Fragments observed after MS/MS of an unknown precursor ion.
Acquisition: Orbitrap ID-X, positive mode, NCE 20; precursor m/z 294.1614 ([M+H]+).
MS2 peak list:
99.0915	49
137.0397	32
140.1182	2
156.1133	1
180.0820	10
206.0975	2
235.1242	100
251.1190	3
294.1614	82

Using [M+H]+, the arithmetic 294.1614 - 1.0073 gives 293.1541 Da for M.
Of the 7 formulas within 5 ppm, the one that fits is C15H20FN3O2 (+0.6 ppm, RDBE 7).
Can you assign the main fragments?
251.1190 C13H16FN2O2+, loss of C2H5N
235.1242 C13H16FN2O+, loss of C2H5NO
180.0820 C10H11FNO+, loss of C5H10N2O
137.0397 C8H6FO+, loss of C7H15N3O
99.0915 C5H11N2+, loss of C10H10FNO2
Fragments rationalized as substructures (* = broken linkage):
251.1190 *C(=O)CN1CCN(C(=O)c2cc(*)ccc2F)CC1
235.1242 *CN1CCN(C(=O)c2cc(C)ccc2F)CC1
137.0397 *C(=O)c1cc(C)ccc1F
99.0915 *CN1CCN(*)CC1
Correct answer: CNC(=O)CN1CCN(C(=O)c2cc(C)ccc2F)CC1 with formula C15H20FN3O2
